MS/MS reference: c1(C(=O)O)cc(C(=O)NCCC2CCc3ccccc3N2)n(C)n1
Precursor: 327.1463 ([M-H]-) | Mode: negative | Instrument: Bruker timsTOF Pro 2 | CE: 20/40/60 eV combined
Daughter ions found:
strong (>30%): 125.0357 [C5H5N2O2-] 327.1474 [C17H19N4O3-] 144.0822 [C10H10N-]
medium (5-30%): 256.1456 [C15H18N3O-] 283.1582 [C16H19N4O-] 81.0462 [C4H5N2-] 156.0810 [C11H10N-]
weak (<5%): 97.0400 [C4H5N2O-] 201.0994 201.1050 [C12H13N2O-]
